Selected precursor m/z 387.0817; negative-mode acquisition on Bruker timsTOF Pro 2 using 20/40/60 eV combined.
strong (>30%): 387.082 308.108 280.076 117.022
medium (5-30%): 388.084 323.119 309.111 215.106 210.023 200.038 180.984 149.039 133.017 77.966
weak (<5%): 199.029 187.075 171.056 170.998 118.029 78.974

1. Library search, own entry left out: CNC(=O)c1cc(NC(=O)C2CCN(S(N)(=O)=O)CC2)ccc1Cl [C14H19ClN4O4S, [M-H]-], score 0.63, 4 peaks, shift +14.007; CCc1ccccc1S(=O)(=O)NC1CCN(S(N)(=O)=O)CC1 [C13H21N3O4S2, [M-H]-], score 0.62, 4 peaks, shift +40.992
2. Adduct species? [M-H]-
3. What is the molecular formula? C14H20N4O5S2
4. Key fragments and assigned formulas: 308.108 C14H18N3O3S-; 280.076 C12H14N3O3S-; 210.023 C9H8NO3S-
5. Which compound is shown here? 4-{[5-(ethanesulfonyl)-1,3-benzoxazol-2-yl]methyl}piperazine-1-sulfonamide
6. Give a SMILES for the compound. CCS(=O)(=O)c1ccc2oc(CN3CCN(S(N)(=O)=O)CC3)nc2c1
